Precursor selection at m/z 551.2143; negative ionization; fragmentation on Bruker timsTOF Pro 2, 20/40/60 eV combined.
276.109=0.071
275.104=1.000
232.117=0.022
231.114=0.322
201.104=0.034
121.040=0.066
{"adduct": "[2M-H]-", "neutral_mass": "276.1110", "formula": "C14H16N2O4", "fragments": "275.104 C14H15N2O4-, 231.114 C13H15N2O2-, 121.040 C6H5N2O-", "name": "(3aS,7aS)-2-(pyridine-3-carbonyl)-octahydropyrano[3,4-c]pyrrole-7a-carboxylic acid", "smiles": "O=C(c1cccnc1)N1CC2COCCC2(C(=O)O)C1"}
